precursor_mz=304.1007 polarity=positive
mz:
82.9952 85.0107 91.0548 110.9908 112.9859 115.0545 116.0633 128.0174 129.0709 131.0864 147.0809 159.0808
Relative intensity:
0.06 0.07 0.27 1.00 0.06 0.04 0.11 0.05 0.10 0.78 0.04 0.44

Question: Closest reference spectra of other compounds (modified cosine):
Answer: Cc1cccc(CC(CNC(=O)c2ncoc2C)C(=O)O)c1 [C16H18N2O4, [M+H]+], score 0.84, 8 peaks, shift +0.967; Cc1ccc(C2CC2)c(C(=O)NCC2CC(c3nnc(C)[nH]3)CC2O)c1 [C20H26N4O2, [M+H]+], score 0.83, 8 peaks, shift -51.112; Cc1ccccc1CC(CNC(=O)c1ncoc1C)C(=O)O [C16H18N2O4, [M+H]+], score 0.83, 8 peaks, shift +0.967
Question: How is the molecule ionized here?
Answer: [M+H]+
Question: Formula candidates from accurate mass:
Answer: C10H16F3NO6 (+1.5 ppm), C16H17NO3S (+1.7 ppm), C7H16F2N5O4P (+8.7 ppm); 45 CHNOPSFCl formulas within 10 ppm
Question: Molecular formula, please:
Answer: C16H17NO3S
Question: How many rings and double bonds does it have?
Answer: 9
Question: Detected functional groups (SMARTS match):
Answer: carboxylic acid; amide; benzene ring; thiophene
Question: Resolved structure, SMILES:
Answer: Cc1ccccc1CC(CNC(=O)c1ccsc1)C(=O)O
Question: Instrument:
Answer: Bruker timsTOF Pro 2
Question: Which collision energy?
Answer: 40 eV
Question: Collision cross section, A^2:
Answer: 165.0
